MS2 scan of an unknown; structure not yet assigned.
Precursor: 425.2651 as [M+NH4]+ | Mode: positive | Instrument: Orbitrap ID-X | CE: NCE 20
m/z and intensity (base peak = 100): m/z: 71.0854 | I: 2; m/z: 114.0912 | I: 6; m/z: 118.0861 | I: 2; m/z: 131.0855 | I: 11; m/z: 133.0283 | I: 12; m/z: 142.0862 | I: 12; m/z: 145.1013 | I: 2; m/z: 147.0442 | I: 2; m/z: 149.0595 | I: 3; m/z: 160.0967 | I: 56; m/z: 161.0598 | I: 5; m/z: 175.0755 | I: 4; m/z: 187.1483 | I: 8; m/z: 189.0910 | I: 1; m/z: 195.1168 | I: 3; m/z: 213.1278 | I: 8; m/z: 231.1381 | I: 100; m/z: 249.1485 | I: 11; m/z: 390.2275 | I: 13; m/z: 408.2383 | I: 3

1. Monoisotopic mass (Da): 407.2308
2. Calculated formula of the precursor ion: C22H37N2O6+
3. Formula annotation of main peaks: 390.2275 C22H32NO5+, 231.1381 C15H19O2+, 160.0967 C7H14NO3+
4. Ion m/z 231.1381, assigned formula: C15H19O2+
5. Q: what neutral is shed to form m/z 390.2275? H5NO
6. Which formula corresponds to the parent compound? C22H33NO6
7. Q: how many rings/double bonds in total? 7
8. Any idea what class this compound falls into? Organoheterocyclic compounds > Naphthofurans
9. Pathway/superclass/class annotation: Terpenoids > Sesquiterpenoids
10. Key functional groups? ester, lactone, amide, alcohol
11. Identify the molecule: Berkedrimane B
12. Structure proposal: CC(=O)NC(C(=O)OC1CCC(C)(C)C2CC=C3C(=O)OCC3(O)C12C)C(C)C
